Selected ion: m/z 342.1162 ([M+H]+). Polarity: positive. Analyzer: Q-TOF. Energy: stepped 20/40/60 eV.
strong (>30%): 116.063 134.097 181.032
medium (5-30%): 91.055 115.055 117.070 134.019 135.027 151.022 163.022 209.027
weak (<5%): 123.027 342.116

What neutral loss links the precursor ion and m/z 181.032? C10H11NO
Identify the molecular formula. C19H19NO3S
Sum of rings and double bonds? 11
Contained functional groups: amide; benzene ring
2D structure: O=C(NC1(c2ccccc2)CC1)C1CCS(=O)(=O)c2ccccc21
